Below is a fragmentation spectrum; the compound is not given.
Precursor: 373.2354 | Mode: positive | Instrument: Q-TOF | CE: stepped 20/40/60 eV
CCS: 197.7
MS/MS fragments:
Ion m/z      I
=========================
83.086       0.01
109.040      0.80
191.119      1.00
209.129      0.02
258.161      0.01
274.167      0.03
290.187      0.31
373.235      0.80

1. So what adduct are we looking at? [M+H]+
2. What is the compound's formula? C19H28N6O2
3. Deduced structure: COC1CC(c2nncn2C)N(C(=O)c2cc(C)n(C3CCCCC3)n2)C1
